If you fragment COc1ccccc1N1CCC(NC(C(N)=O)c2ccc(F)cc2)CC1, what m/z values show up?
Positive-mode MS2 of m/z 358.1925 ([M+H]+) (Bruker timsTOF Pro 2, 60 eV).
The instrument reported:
large (> 30 %): [120.0451 / 121.0534 / 134.0607 / 136.0764 / 174.0924]
medium (5–30 %): [130.0659 / 133.0527 / 147.0681 / 148.0758 / 160.0765 / 162.0920 / 190.1232]
